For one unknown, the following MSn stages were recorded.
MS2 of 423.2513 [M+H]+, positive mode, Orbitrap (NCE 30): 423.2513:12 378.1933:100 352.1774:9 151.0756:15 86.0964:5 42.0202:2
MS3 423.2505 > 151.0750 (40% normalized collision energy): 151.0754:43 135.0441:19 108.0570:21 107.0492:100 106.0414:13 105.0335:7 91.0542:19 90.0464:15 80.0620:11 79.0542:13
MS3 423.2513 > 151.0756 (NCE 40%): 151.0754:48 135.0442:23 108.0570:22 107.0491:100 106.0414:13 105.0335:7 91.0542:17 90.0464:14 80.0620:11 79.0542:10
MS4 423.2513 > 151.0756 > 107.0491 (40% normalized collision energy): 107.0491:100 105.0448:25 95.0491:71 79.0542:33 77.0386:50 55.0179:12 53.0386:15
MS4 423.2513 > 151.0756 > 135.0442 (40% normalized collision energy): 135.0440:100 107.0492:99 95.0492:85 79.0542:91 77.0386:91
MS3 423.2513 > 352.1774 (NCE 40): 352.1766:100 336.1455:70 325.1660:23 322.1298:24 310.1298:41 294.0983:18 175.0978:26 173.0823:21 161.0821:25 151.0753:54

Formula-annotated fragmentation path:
C23H31N6O2+ -(C14H20N6)-> C9H11O2+ -(C2H4O)-> C7H7O+
C23H31N6O2+ -(C14H20N6)-> C9H11O2+ -(CH4)-> C8H7O2+
C23H31N6O2+ -(C4H9N)-> C19H22N5O2+
{"formula": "C23H30N6O2", "smiles": "COc1ccc(Cc2nc3c4c(C)c(C)n(CCCN(C)C)c4ncn3n2)cc1OC"}
